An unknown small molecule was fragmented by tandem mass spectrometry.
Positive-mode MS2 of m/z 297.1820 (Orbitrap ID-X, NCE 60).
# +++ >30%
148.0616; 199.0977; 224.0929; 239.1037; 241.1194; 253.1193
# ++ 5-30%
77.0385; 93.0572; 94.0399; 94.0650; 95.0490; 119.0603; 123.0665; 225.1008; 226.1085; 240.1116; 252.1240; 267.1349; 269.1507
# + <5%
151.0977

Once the [M+H]+ adduct is accounted for, M = 297.1820 - 1.0073 = 296.1747 Da.
With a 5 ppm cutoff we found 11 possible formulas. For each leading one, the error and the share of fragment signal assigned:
C12H25FN2O5 -0.1 ppm, 83%
C16H20N6 -0.7 ppm, 99%
C18H23F3 -1.6 ppm, 51%
Discriminating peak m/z 148.0616: C16H20N6 explains as C6H6N5+; C12H25FN2O5 has no candidate.
The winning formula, C16H20N6, shows a -0.7 ppm deviation and RDBE 10.
Consistent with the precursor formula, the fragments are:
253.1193 C13H13N6+, loss of C3H8
241.1194 C12H13N6+, loss of C4H8
239.1037 C12H11N6+, loss of C4H10
224.0929 C12H10N5+, loss of diethylamine (C4H11N)
148.0616 C6H6N5+, loss of C10H15N
Cleavage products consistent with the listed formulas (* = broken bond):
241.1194 *N(*)c1nc(Nc2ccccc2)c2cnn(C)c2n1
239.1037 *N(*)c1nc(Nc2ccccc2)c2cnn(C)c2n1
224.0929 *c1nc(Nc2ccccc2)c2cnn(C)c2n1
148.0616 *Nc1nc(*)nc2c1cnn2C
The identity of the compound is CCN(CC)c1nc(Nc2ccccc2)c2cnn(C)c2n1, formula C16H20N6.
